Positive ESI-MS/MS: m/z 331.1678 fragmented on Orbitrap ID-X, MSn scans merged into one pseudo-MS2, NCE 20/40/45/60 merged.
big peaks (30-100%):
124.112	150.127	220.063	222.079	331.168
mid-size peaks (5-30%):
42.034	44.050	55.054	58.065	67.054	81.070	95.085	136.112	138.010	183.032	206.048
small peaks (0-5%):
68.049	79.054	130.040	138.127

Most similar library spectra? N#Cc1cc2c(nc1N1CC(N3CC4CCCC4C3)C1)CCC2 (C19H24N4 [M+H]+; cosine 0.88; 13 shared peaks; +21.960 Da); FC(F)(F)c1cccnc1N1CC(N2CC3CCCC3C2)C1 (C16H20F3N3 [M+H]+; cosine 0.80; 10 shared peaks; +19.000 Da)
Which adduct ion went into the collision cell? [M+H]+
What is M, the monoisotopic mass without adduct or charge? 330.1611
Which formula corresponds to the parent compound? C18H23ClN4
Best-matching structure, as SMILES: Cc1nc(N2CC(N3CC4CCCC4C3)C2)c(C#N)c(C)c1Cl
